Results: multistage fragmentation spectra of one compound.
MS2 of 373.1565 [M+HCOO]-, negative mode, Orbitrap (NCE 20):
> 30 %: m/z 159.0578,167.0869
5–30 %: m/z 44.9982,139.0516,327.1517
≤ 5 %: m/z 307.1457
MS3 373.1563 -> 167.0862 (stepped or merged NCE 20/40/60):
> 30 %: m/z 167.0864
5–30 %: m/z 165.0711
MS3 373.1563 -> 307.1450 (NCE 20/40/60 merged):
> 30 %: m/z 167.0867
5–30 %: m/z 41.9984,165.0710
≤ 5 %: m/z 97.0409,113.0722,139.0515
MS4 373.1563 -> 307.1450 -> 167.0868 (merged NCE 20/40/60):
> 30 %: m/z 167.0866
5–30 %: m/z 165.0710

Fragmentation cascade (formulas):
C20H22FN2O4- -(C7H11FN2O4)-> C13H11-
C20H22FN2O4- -(CH3FO2)-> C19H19N2O2- -(C6H8N2O2)-> C13H11-
Formula	C19H21FN2O2
Smiles	CC(NC(=O)C(c1ccccc1)c1ccccc1)C(=O)NCCF
